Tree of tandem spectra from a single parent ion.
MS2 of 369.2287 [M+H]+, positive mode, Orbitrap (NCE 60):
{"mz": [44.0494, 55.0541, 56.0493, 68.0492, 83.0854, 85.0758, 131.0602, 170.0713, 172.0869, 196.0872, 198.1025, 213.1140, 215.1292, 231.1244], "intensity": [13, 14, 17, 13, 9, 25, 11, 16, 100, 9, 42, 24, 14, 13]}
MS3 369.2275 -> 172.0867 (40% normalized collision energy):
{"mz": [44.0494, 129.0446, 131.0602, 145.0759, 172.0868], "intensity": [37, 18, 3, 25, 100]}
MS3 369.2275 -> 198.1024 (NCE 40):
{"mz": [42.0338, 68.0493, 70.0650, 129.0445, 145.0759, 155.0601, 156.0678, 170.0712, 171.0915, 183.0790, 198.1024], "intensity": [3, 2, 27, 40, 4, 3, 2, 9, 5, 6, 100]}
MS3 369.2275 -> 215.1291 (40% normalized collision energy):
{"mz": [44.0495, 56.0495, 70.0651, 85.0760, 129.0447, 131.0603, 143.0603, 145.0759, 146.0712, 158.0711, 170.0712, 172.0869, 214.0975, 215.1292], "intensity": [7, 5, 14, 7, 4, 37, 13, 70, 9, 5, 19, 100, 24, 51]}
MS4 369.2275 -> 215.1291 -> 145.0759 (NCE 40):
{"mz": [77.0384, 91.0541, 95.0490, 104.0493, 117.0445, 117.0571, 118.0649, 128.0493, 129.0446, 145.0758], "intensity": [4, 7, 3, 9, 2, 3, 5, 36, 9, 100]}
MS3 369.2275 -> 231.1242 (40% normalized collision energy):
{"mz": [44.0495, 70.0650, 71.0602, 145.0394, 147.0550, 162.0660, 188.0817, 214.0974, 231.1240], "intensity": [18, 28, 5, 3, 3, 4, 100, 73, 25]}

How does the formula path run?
C21H29N4O2+ -(C11H19NO2)-> C10H10N3+
C21H29N4O2+ -(C9H17NO2)-> C12H12N3+
C21H29N4O2+ -(C9H14O2)-> C12H15N4+ -(C3H6N2)-> C9H9N2+
C21H29N4O2+ -(C9H14O)-> C12H15N4O+
FORMULA: C21H28N4O2
SMILES: CCOC(=O)c1nc(N2CCN(C3CCCCC3)CC2)c2ccccc2n1
